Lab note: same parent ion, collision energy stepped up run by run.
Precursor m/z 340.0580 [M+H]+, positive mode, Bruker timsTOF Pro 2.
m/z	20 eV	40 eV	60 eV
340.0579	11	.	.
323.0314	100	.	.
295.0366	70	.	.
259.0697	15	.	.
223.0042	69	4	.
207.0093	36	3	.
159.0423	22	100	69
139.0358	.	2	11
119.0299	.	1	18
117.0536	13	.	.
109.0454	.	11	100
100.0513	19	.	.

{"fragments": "323.0314 C11H10F3N2O4S+; 295.0366 C10H10F3N2O3S+; 223.0042 C8H6F3O2S+; 159.0423 C8H6F3+; 139.0358 C8H5F2+; 100.0513 C3H6N3O+", "formula": "C11H12F3N3O4S", "smiles": "Cc1cc(C(F)(F)F)ccc1S(=O)(=O)NC(C(N)=O)C(N)=O"}
